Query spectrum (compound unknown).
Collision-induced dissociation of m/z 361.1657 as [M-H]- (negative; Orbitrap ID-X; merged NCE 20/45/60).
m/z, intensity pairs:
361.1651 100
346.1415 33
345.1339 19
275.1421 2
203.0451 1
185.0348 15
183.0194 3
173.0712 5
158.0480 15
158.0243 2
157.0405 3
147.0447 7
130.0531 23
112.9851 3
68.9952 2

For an [M-H]- ion, the uncharged species has mass 361.1657 + 1.0073 = 362.1730 Da.
How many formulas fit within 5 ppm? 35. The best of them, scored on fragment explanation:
C16H23ClN8 -1.2 ppm, 74%
C11H20F2N10O2 -2.5 ppm, 78%
C21H22N4O2 -3.6 ppm, 92%
C12H24FN8O2P -3.9 ppm, 84%
C13H24ClFN8O -4.4 ppm, 90%
We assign C21H22N4O2, which fits the MS/MS peaks best (-3.6 ppm; RDBE = 13).
Subformula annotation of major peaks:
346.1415 C20H18N4O2-, loss of a methyl radical (CH3)
345.1339 C20H17N4O2-, loss of CH4
185.0348 C10H5N2O2-, loss of C11H16N2
158.0480 C9H6N2O-, loss of C12H15N2O
130.0531 C8H6N2-, loss of C13H15N2O2
Explained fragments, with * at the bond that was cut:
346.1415 *Oc1cc(-c2cn[nH]c2)ccc1C(=O)Nc1ccc2c(c1)CCNCC2
345.1339 *Oc1cc(-c2cn[nH]c2)ccc1C(=O)Nc1ccc2c(c1)CCNCC2
185.0348 *Oc1cc(-c2cn[nH]c2)ccc1C(*)=O
158.0480 *Oc1cc(-c2cn[nH]c2)ccc1*
Compound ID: Melk-ti; molecular formula C21H22N4O2; SMILES C1Cc2ccc(NC(=O)c3ccc(-c4cn[nH]c4)cc3OC)cc2CCN1
Chemical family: Pyrazoles
